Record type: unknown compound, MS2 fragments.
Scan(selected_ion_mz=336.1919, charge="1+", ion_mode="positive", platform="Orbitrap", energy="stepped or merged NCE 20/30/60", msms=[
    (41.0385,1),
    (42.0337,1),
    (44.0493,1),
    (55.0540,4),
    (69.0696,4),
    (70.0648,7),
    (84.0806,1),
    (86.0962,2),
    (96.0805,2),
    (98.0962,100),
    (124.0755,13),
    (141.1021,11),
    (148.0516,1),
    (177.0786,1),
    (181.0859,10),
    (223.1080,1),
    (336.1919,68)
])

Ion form [M+H]+; neutral M computed as 336.1919 - 1.0073 = 335.1846.
With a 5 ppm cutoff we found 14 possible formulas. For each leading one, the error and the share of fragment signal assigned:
C17H25N3O4 +0.3 ppm, 100%
C10H25N9O2S -1.7 ppm, 99%
C12H26ClN7O2 +2.9 ppm, 100%
C11H26N7O3P +3.4 ppm, 100%
C10H22FN9O3 +5.0 ppm, 100%
Rather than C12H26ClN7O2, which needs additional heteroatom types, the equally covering C17H25N3O4 is selected (+0.3 ppm, RDBE 7).
Fragment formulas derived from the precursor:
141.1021 C7H13N2O+, loss of C10H13NO3
124.0755 C7H10NO+, loss of C10H16N2O3
98.0962 C6H12N+, loss of C11H14N2O4
70.0648 C4H8N+, loss of C13H18N2O4
69.0696 C5H9+, loss of C12H17N3O4
55.0540 C4H7+, loss of C13H19N3O4
All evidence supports C17H25N3O4 with the connectivity COc1cc(C=NNC(=O)CN2CCCCC2)cc(OC)c1OC.
